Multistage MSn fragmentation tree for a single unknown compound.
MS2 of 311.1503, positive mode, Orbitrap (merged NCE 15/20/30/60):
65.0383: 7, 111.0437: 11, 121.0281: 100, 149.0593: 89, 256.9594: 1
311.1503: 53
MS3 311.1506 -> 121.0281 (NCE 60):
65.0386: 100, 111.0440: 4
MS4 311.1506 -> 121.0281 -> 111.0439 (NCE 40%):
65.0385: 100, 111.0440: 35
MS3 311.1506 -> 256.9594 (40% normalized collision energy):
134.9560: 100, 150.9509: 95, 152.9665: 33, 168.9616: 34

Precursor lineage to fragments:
C17H19N4O2+ -(C10H14N4)-> C7H5O2+
adduct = [M+H]+
formula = C17H18N4O2
smiles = c1cc(OCC)ccc1C(=O)Nc1nc2cccnc2n1CC
